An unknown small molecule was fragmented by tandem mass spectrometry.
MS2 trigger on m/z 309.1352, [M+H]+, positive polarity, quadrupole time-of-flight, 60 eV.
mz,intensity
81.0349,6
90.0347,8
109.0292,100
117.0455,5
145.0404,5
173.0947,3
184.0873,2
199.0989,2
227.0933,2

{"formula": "C17H16N4O2", "name": "N-[3-(3-cyclopropyl-1H-1,2,4-triazol-5-yl)phenyl]-3-methylfuran-2-carboxamide", "smiles": "Cc1ccoc1C(=O)Nc1cccc(-c2nc(C3CC3)n[nH]2)c1"}
